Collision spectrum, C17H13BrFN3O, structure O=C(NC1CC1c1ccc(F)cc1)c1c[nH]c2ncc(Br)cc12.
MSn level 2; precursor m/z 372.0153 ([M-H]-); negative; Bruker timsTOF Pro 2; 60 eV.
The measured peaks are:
intense (above 30% of base peak): 78.918, 194.955
moderate (5-30%): 140.025, 193.948
faint (below 5%): 115.031, 219.951, 261.962
